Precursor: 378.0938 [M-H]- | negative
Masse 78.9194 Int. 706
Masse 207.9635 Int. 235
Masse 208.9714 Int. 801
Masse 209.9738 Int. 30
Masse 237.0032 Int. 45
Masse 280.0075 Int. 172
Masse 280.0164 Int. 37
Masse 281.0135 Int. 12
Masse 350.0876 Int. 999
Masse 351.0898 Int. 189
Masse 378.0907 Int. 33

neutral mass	379.1008
formula	C16H22BrN5O
fragments	78.9194 Br-
rdbe	8
smiles	CCC(C)(C)NC(=O)C(C)n1cc(-c2cncc(Br)c2C)nn1
instrument	Bruker timsTOF Pro 2
collision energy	stepped 20/40/60 eV
ccs	186.4
